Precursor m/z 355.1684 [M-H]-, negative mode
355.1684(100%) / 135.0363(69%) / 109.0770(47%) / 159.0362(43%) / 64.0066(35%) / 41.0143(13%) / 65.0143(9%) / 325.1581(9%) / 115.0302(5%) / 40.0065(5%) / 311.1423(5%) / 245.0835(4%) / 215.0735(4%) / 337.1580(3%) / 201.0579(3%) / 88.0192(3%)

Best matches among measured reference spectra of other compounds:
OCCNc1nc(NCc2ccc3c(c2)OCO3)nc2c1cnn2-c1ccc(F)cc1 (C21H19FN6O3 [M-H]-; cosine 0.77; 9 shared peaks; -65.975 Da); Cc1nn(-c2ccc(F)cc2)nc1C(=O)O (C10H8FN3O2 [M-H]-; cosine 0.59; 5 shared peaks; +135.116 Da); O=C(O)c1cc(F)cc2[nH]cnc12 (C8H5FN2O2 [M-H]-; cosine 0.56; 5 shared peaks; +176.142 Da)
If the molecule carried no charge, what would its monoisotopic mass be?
356.1761
Possible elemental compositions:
C18H29FN2S2 (+0.2 ppm), C18H21FN6O (-1.2 ppm), C15H30F2N2OS2 (-3.0 ppm), C17H28N2O4S (-3.7 ppm); 29 CHNOPSFCl formulas within 5 ppm
Write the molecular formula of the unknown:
C18H21FN6O
Q: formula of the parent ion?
C18H20FN6O-
Q: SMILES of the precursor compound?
C1CCCC1Nc1nc(NCCO)c2cnn(-c3ccc(F)cc3)c2n1
MS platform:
Orbitrap ID-X, MSn scans merged into one pseudo-MS2
Energy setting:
merged NCE 20/40/45/60
